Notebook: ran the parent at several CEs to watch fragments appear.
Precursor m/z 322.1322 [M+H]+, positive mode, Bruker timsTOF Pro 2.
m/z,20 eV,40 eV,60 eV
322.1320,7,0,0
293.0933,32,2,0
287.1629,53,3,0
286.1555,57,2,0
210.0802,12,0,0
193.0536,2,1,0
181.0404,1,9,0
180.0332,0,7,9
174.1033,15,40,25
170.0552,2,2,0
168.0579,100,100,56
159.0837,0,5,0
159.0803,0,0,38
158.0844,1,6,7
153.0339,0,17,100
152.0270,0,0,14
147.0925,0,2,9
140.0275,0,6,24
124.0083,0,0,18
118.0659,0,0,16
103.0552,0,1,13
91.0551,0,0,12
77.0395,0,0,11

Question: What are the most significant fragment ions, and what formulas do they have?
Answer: 293.0933 C14H16ClN3O2+; 287.1629 C16H21N3O2+; 286.1555 C16H20N3O2+; 210.0802 C10H13ClN3+; 174.1033 C10H12N3+; 168.0579 C9H11ClN+; 152.0270 C8H7ClN+; 140.0275 C7H7ClN+
Question: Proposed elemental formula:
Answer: C16H20ClN3O2
Question: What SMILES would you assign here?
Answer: c1(NCc2noc(C3CCOCC3)n2)ccc(CC)c(Cl)c1
